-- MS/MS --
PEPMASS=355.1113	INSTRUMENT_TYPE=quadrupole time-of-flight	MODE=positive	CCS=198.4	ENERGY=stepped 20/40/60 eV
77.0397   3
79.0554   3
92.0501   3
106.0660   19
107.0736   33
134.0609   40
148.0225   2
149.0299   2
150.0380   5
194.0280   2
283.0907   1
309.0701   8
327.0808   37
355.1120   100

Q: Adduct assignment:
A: [M+H]+
Q: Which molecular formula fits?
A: C19H18N2O3S
Q: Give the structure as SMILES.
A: CCOC(=O)c1cc2cc(NC(=O)Cc3ccc(C)nc3)ccc2s1
